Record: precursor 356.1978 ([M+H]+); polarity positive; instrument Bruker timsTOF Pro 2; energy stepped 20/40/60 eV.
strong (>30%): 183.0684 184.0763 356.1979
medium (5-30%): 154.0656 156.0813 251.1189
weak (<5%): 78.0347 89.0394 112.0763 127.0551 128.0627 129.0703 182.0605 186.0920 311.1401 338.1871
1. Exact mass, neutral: 355.1896
2. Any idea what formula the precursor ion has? C20H26N3O3+
3. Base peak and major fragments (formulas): 338.1871 C20H24N3O2+, 311.1401 C18H19N2O3+, 251.1189 C16H15N2O+, 184.0763 C12H10NO+, 183.0684 C12H9NO+, 156.0813 C11H10N+, 154.0656 C11H8N+, 89.0394 C7H5+
4. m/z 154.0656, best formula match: C11H8N+
5. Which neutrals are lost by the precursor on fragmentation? H2O (water) to 338.1871, C2H7N (dimethylamine or ethylamine) to 311.1401
6. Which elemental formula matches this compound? C20H25N3O3
7. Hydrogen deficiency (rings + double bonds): 10
8. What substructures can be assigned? amide; alcohol; tertiary amine; benzene ring; pyridine; pyrrolidine
9. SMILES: CN(C)C(=O)CC1CN(Cc2cccc(Oc3ccccn3)c2)CC1O
